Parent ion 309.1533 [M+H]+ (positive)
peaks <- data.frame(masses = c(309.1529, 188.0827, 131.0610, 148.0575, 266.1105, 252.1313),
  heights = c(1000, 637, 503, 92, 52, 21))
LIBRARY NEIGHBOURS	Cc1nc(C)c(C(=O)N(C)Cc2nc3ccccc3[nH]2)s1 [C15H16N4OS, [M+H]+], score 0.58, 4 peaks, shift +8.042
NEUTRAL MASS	308.1449
CANDIDATE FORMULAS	C15H18F2N4O (+3.8 ppm), C17H24O3S (+4.6 ppm), C12H22F2N4OS (-7.2 ppm), C10H18F6N4 (+8.0 ppm), C14H26ClFN2S (-9.4 ppm); 28 CHNOPSFCl formulas within 10 ppm
FORMULA	C15H18F2N4O
FRAGMENTS	266.1105 C13H14F2N3O+; 188.0827 C10H10N3O+; 148.0575 C6H8F2NO+; 131.0610 C5H8FN2O+
RDBE	8
SMILES	CN(Cc1nc2ccccc2[nH]1)C(=O)N1CCC(F)(F)CC1
INSTRUMENT	Bruker timsTOF Pro 2
COLLISION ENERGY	20 eV
CCS	172.4
